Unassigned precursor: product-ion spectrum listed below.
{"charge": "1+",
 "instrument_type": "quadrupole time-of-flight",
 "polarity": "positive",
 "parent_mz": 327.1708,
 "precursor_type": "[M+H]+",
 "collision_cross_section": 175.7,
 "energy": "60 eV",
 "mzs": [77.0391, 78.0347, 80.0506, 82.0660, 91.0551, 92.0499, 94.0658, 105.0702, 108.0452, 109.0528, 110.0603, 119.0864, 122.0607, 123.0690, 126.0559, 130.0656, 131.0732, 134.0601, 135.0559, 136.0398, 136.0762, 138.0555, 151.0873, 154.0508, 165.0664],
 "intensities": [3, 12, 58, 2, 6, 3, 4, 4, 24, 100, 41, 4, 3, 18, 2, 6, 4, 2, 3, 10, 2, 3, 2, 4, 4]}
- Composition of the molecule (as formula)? C19H22N2O3
- Name: 4-[2-(4-ethylphenyl)morpholine-4-carbonyl]-1-methyl-1,2-dihydropyridin-2-one
- Assigned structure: CCc1ccc(C2CN(C(=O)c3ccn(C)c(=O)c3)CCO2)cc1
